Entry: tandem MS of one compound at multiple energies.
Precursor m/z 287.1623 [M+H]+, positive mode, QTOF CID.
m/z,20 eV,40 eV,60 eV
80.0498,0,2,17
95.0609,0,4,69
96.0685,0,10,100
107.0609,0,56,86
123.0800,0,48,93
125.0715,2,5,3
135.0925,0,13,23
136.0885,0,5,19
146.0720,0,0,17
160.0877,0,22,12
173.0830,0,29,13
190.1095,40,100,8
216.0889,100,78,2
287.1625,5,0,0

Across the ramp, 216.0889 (C10H10N5O+) is the base peak at the low end and 96.0685 (C5H8N2+) at the high end.
{"fragments": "216.0889 C10H10N5O+; 190.1095 C9H12N5+; 173.0830 C9H9N4+; 107.0609 C6H7N2+; 96.0685 C5H8N2+; 95.0609 C5H7N2+; 80.0498 C5H6N+", "formula": "C14H18N6O", "smiles": "Cc1cc(C)nc(-n2nccc2NC(=O)NC2CC2C)n1"}
